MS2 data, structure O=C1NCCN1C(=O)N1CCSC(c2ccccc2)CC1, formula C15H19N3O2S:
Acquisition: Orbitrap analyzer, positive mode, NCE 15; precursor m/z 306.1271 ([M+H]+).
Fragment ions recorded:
>30%: 202.065, 117.070 | 5-30%: 306.127, 220.079, 116.016, 99.055 | <5%: 156.077
